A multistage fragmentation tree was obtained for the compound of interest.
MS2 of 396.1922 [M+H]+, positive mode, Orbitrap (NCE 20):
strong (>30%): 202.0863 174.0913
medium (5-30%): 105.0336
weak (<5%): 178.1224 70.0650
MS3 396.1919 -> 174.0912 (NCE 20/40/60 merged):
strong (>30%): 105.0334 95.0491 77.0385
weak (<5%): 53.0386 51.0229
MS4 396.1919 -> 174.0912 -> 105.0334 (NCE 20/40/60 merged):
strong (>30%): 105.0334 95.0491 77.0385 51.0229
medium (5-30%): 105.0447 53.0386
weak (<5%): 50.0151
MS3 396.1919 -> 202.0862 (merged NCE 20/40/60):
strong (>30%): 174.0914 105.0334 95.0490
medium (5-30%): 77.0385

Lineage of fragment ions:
C22H26N3O4+ -(C11H14N2O3)-> C11H12NO+ -(C4H7N)-> C7H5O+
C22H26N3O4+ -(C10H14N2O2)-> C12H12NO2+
Which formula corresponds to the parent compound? C22H25N3O4
Report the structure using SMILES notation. O=C(NC1CCN(C(=O)c2ccoc2)CC1)C1CCCN1C(=O)c1ccccc1
